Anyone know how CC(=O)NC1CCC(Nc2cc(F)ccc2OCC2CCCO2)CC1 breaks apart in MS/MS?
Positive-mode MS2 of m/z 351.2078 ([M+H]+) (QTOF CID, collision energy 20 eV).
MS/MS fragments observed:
81.070 2 C6H9+
98.097 2 C6H12N+
140.108 100 C8H14NO+
212.108 12 C11H15FNO2+
351.208 3 C19H28FN2O3+
CCS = 189.4
